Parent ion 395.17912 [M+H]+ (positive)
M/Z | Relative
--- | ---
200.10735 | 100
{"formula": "C23H26N2O2S", "fragments": "200.10735 C13H14NO+", "smiles": "CCc1ccc(-c2nc(CSCC(=O)NCCc3ccccc3)c(C)o2)cc1", "name": "iCRT3", "instrument": "Orbitrap ID-X", "collision_energy": "NCE 30"}
